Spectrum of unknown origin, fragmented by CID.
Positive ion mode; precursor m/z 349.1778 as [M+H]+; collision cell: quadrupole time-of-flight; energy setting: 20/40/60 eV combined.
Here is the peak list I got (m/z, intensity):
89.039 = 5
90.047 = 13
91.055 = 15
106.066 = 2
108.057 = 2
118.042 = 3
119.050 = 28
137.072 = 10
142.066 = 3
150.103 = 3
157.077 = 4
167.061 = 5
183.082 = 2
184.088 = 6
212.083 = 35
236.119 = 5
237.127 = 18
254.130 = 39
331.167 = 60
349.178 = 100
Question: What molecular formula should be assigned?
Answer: C19H20N6O
Question: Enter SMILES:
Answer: O=C(Nc1cc2n(n1)CCCC2)c1cccc(CNc2ccncn2)c1
